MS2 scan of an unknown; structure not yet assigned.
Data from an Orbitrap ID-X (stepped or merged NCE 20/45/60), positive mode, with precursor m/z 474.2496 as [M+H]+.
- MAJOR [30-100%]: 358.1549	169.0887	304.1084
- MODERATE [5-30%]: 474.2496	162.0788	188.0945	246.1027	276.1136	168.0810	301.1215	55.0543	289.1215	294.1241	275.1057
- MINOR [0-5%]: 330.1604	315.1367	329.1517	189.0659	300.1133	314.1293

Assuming [M+H]+, what neutral mass results? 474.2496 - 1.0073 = 473.2423 Da.
Searched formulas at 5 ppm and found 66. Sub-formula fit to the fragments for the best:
C24H35ClF3N3O +0.5 ppm, 77%
C19H35N7O5S +0.6 ppm, 75%
C27H31N5O3 -0.8 ppm, 99%
C22H32ClN9O +1.0 ppm, 87%
C21H32N9O2P +1.4 ppm, 86%
Top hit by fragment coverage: C27H31N5O3 [-0.8 ppm, RDBE 15]
Proposed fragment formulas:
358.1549 C22H20N3O2+, loss of C5H12N2O
330.1604 C21H20N3O+, loss of C6H12N2O2
304.1084 C18H14N3O2+, loss of C9H18N2O
276.1136 C17H14N3O+, loss of C10H18N2O2
246.1027 C16H12N3+, loss of C11H20N2O3
169.0887 C12H11N+, loss of C15H21N4O3
168.0810 C12H10N+, loss of C15H22N4O3
162.0788 C9H10N2O+, loss of C18H22N3O2
55.0543 C4H7+, loss of C23H25N5O3
Possible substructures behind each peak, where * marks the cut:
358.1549 *C(=O)c1cc(OC)c2c(c1)nc(-c1cc3ccccc3n1CC1CC1)n2C
330.1604 *c1cc(OC)c2c(c1)nc(-c1cc3ccccc3n1CC1CC1)n2C
304.1084 *C(=O)c1cc(OC)c2c(c1)nc(-c1cc3ccccc3n1*)n2C
276.1136 *c1cc(OC)c2c(c1)nc(-c1cc3ccccc3n1*)n2C
Hence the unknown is C1CC(O)C(N)CN1C(=O)c1cc(OC)c2c(c1)nc(-c1cc3ccccc3n1CC1CC1)n2C, corresponding to C27H31N5O3.
